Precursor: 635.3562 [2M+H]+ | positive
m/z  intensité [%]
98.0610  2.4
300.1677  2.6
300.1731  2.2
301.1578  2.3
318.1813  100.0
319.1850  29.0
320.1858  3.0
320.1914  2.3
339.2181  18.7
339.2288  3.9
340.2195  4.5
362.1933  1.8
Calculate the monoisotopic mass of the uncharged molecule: 317.1739. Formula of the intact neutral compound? C17H23N3O3. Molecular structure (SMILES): CCc1cccc(C(=O)NC2CCC(=O)NC2C2CCCO2)n1. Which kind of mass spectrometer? Bruker timsTOF Pro 2. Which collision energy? 20 eV. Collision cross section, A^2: 263.0.
